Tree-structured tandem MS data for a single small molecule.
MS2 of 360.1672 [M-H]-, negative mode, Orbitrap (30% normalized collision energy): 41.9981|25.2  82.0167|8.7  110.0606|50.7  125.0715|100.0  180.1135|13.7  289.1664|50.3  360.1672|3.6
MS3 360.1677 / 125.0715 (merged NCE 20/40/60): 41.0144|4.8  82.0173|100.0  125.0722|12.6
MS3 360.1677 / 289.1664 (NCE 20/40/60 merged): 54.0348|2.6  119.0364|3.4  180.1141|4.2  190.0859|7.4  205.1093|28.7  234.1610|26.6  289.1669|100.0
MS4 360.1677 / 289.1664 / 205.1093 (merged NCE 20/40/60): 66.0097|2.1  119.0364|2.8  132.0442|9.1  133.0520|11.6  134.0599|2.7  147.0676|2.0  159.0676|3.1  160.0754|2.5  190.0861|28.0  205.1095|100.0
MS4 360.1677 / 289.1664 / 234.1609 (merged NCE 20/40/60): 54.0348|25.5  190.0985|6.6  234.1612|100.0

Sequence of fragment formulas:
C17H22N5O4-, minus C11H13N3O3 gives C6H9N2O-
formula	C17H23N5O4
smiles	CC(C)c1cc(NC(=O)C(=O)Nc2cc(C3CCCOC3)nn2C)no1
